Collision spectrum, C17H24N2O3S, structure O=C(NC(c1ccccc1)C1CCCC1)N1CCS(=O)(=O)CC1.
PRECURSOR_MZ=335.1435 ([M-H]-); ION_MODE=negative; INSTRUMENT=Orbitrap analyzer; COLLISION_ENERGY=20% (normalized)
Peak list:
tall (> 30 %): 134.0275 | medium (5–30 %): 289.1274, 243.1489, 63.9620
